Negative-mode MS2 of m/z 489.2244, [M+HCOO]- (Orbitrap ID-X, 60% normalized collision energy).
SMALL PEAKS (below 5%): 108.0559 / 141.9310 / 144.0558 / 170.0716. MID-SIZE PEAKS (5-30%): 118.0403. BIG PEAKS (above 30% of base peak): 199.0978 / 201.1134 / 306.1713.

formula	C25H28N6O2
smiles	Cc1noc(C)c1CC(=O)N1CCCC2(C1)Nc1cccnc1N=C2NCc1ccccc1
